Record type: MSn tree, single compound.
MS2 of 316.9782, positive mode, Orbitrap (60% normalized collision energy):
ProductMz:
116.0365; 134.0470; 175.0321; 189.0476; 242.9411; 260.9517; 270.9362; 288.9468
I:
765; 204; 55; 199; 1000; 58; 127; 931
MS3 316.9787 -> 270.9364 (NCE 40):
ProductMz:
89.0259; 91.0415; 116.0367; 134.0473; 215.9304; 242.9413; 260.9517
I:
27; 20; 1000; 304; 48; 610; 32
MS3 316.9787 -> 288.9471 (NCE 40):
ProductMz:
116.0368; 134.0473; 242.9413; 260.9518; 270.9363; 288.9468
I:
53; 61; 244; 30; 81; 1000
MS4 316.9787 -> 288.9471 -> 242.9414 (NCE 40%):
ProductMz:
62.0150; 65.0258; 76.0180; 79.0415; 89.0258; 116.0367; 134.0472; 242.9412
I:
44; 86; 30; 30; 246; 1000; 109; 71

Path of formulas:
C10H10IN2O2+ -(C2H6O)-> C8H4IN2O+
C10H10IN2O2+ -(C2H4)-> C8H6IN2O2+ -(CH2O2)-> C7H4IN2+
The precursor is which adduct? [M+H]+. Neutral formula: C10H9IN2O2. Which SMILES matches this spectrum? CCOC(=O)c1cccn2c(I)cnc12. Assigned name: ethyl 3-iodoimidazo[1,2-a]pyridine-8-carboxylate.
